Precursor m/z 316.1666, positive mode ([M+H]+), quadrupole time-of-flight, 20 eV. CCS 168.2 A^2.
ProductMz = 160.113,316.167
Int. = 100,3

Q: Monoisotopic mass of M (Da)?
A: 315.1583
Q: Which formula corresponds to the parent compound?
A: C17H21N3O3
Q: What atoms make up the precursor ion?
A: C17H22N3O3+
Q: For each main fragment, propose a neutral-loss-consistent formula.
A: 160.113 C11H14N+
Q: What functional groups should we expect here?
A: carboxylic acid; tertiary amine; aniline nitrogen; benzene ring; piperidine
Q: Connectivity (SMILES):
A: CN(Cc1nc(C(=O)O)co1)C1CCCN(c2ccccc2)C1
